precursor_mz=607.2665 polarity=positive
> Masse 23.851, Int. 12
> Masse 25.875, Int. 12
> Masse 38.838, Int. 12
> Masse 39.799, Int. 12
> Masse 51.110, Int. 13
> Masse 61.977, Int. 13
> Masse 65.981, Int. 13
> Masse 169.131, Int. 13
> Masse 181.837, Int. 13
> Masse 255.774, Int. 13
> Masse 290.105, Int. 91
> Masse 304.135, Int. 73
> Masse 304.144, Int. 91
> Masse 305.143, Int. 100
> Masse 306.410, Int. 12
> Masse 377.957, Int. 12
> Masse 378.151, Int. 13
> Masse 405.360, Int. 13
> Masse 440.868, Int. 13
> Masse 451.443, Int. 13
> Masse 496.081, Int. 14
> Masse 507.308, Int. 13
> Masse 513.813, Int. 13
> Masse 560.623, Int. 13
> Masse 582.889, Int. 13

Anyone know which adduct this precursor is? [2M+H]+. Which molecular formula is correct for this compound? C12H16F3N5O. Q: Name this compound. 2-{3-cyclopropyl-5H,6H,7H,8H-[1,2,4]triazolo[4,3-a]pyrazin-7-yl}-N-(2,2,2-trifluoroethyl)acetamide. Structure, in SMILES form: O=C(CN1CCn2c(nnc2C2CC2)C1)NCC(F)(F)F. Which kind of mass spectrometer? Bruker timsTOF Pro 2. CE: 20 eV. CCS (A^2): 219.3.
